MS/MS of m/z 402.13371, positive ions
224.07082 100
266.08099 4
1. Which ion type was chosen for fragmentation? [M+H]+
2. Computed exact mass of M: 401.1263
3. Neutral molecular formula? C24H19NO5
4. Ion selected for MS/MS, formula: C24H20NO5+
5. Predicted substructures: ester, lactam, benzene ring
6. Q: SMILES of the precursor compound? c1(OC(C)=O)ccc(C2(c3ccc(OC(C)=O)cc3)C(=O)Nc3ccccc32)cc1
7. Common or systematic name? Oxyphenisatin acetate
8. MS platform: Orbitrap ID-X
9. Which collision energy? NCE 20%
